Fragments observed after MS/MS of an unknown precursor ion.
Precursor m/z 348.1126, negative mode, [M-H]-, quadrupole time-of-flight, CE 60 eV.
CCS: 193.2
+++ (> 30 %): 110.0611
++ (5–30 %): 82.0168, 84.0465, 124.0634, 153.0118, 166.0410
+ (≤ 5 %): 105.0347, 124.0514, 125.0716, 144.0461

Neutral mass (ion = [M-H]-): 348.1126 + 1.0073 = 349.1199 Da.
83 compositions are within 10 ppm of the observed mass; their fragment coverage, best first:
C17H20ClN3O3 +1.6 ppm, 100%
C16H20N3O4P +2.1 ppm, 100%
C15H19N5O3S -2.8 ppm, 100%
Spectrum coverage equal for C17H20ClN3O3 and C16H20N3O4P. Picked C17H20ClN3O3, +1.6 ppm, RDBE 9.
Interpreting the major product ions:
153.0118 C8H6ClO-, loss of C9H13N3O2
125.0716 C6H9N2O-, loss of C11H10ClNO2
124.0514 C5H6N3O-, loss of C12H13ClO2
110.0611 C6H8NO-, loss of C11H11ClN2O2
84.0465 C4H6NO-, loss of C13H13ClN2O2
Product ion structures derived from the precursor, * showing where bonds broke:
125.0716 *Nc1cc(C(C)C)on1
110.0611 *c1cc(C(C)C)on1
84.0465 *C1CN(*)CCO1
Identity: 2-(3-chlorophenyl)-N-[5-(propan-2-yl)-1,2-oxazol-3-yl]morpholine-4-carboxamide, C17H20ClN3O3, structure CC(C)c1cc(NC(=O)N2CCOC(c3cccc(Cl)c3)C2)no1.
Stereochemistry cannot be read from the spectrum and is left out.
